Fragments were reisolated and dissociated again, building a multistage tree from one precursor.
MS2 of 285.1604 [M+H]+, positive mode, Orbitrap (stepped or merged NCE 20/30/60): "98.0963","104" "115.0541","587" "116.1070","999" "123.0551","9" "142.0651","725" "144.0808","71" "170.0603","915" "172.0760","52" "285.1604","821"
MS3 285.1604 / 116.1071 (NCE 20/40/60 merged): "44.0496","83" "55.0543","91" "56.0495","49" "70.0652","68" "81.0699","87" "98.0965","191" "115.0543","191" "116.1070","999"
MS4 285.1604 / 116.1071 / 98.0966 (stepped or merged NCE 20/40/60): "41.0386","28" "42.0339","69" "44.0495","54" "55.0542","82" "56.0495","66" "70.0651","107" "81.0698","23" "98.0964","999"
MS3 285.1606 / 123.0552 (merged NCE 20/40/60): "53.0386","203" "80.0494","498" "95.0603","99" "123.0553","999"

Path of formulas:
C17H21N2O2+, minus C11H7NO gives C6H14NO+, minus H2O gives C6H12N+
formula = C17H20N2O2
smiles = Cc1c(C(=O)N2CCCCC2CO)cnc2ccccc12
